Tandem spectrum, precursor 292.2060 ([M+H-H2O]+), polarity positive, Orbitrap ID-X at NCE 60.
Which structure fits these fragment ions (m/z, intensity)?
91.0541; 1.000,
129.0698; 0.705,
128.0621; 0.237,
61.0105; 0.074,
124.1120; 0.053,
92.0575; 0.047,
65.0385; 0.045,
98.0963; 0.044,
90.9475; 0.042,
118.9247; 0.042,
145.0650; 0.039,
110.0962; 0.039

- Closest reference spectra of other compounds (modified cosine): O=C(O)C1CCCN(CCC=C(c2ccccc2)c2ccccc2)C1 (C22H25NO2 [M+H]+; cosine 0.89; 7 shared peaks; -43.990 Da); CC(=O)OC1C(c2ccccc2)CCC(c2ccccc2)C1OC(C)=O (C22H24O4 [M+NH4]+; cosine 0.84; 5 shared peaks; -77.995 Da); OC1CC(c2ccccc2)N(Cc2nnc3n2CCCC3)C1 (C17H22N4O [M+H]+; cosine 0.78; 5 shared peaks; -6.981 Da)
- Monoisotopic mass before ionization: 309.2093
- What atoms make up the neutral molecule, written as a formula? C21H27NO
- What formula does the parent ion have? C21H26N+
- For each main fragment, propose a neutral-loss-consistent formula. 129.0698 C10H9+; 128.0621 C10H8+; 91.0541 C7H7+
- Canonical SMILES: OC(CCCN1CCCCC1)(c1ccccc1)c1ccccc1
- Annotated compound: Diphenidol
